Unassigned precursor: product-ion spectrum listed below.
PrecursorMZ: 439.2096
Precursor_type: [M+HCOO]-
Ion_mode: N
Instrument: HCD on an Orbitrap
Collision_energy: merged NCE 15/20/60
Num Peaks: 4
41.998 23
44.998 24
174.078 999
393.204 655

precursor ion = C22H27N6O4-
fragments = 393.204 C21H25N6O2-
formula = C21H26N6O2
rdbe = 12
groups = amide; benzene ring; imidazole; pyrimidine
smiles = N(CCNC(=O)c1ccc(OCCCC)cc1)c1cc(-n2ccnc2C)ncn1
